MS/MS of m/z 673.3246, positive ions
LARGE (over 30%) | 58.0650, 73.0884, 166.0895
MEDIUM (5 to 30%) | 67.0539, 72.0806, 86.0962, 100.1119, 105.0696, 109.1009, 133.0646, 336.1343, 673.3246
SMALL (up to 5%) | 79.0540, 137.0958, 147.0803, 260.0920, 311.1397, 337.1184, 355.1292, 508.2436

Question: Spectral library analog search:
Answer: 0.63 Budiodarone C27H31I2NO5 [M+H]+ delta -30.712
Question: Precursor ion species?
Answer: [M+H-H2O]+
Question: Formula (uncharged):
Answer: C34H50N4O9S
Question: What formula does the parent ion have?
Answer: C34H49N4O8S+
Question: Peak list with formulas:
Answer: 166.0895 C6H16NO2S+; 100.1119 C6H14N+; 73.0884 C4H11N+; 67.0539 C5H7+; 58.0650 C3H8N+
Question: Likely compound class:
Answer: Phenylpropanoids and polyketides / Macrolide lactams
Question: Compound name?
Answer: Dalfopristin
Question: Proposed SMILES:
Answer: CCN(CC)CCS(=O)(=O)C1CCN2C(=O)c3coc(n3)CC(=O)CC(O)C=C(C)C=CCNC(=O)C=CC(C)C(C(C)C)OC(=O)C12
Question: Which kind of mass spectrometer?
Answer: Orbitrap ID-X, MSn scans merged into one pseudo-MS2
Question: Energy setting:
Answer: stepped or merged NCE 20/30/40/60
